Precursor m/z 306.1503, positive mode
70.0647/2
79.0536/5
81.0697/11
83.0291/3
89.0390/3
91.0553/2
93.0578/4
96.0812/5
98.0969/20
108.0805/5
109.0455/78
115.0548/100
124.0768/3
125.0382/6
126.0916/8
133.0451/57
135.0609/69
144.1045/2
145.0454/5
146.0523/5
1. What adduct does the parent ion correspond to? [M+H]+
2. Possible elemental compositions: C17H20FNO3 (+1.0 ppm), C12H23F4NOS (-2.0 ppm), C11H21FN5O2P (+4.4 ppm), C10H17F2N7O2 (+6.0 ppm); 26 CHNOPSFCl formulas within 10 ppm
3. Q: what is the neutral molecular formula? C17H20FNO3
4. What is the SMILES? CC1CN(C(=O)CC=Cc2ccc(F)cc2)CCC1C(=O)O
5. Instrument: Bruker timsTOF Pro 2
6. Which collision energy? 60 eV
7. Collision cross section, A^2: 177.0
